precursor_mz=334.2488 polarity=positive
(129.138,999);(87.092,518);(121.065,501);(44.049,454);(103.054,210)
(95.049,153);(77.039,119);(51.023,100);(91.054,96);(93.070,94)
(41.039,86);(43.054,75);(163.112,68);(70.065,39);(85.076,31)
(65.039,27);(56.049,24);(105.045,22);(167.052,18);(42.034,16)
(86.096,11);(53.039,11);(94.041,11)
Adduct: [M+H]+. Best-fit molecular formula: C19H31N3O2. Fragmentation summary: 129.138 C7H17N2+, 121.065 C8H9O+, 103.054 C8H7+, 95.049 C6H7O+, 87.092 C4H11N2+, 77.039 C6H5+, 51.023 C4H3+, 44.049 C2H6N+. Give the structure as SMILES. C(C)(C)Oc1ccc(C(C)NC(=O)N2CCN(C(C)C)CC2)cc1. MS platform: Orbitrap ID-X, MSn scans merged into one pseudo-MS2. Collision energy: stepped or merged NCE 15/20/40/60.
